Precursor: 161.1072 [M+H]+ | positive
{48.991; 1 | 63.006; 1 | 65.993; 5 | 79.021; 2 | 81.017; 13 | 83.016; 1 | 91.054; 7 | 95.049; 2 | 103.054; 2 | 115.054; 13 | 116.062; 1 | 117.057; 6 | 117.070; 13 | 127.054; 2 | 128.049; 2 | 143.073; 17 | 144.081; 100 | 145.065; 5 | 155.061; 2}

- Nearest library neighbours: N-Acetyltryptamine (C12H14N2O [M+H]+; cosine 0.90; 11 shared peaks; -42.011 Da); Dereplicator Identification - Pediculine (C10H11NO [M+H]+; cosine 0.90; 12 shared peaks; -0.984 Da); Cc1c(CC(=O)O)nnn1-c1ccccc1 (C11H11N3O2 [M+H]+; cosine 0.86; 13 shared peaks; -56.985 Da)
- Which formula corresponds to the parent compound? C10H12N2
- Which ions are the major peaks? 144.081 C10H10N+, 143.073 C10H9N+, 117.057 C8H7N+, 115.054 C9H7+
- Tentative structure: NCCc1c[nH]c2ccccc12
- What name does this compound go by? tryptamine
- Known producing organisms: Catharanthus roseus, Tabernaemontana divaricata and 17 more
- Instrument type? Orbitrap ID-X
- CE: merged NCE 15/20/60
